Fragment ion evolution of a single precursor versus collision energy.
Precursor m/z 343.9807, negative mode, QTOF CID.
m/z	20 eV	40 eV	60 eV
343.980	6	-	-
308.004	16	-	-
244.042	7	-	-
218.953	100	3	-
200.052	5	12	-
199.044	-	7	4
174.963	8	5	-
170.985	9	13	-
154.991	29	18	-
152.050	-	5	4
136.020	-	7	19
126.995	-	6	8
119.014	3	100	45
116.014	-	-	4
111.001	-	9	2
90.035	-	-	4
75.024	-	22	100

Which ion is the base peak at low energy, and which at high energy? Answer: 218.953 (C7H4ClO4S-) and 75.024 (C6H3-), respectively.
Adduct: [M-H]-
Formula: C13H9ClFNO5S
Smiles: O=C(O)c1ccc(S(=O)(=O)Nc2c(O)cccc2F)c(Cl)c1
